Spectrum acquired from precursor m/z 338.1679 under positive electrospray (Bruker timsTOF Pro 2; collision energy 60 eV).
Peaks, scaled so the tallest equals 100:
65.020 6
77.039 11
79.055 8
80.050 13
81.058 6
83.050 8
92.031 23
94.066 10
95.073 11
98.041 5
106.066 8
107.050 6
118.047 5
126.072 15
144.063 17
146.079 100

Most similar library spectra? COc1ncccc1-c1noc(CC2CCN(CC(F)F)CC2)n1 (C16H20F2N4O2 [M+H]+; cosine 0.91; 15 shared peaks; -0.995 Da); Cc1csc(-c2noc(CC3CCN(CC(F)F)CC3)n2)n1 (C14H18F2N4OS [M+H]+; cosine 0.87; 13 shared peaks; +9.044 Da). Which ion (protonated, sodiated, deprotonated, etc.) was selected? [M+H]+. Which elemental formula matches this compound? C17H21F2N3O2. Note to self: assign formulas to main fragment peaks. 146.079 C7H10F2N+, 95.073 C6H9N+, 92.031 C3H4F2N+, 81.058 C5H7N+, 80.050 C5H6N+, 79.055 C6H7+, 77.039 C6H5+, 65.020 C2H3F2+. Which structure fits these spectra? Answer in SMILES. COc1cccc(-c2noc(CC3CCN(CC(F)F)CC3)n2)c1. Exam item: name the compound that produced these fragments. 1-(2,2-difluoroethyl)-4-{[3-(3-methoxyphenyl)-1,2,4-oxadiazol-5-yl]methyl}piperidine.
